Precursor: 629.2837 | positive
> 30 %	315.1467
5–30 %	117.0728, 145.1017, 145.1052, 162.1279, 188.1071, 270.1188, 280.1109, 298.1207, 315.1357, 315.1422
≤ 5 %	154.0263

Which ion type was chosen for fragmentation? [2M+H]+
Which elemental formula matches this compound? C16H18N4O3
Exercise: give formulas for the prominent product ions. 315.1467 C16H19N4O3+, 188.1071 C12H14NO+, 162.1279 C11H16N+, 154.0263 C5H4N3O3+, 145.1017 C11H13+
Molecular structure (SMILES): CCC1c2ccccc2CCN1C(=O)c1[nH]c(=O)[nH]c(=O)c1N
MS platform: Bruker timsTOF Pro 2
CE: 40 eV
Collision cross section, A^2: 256.9
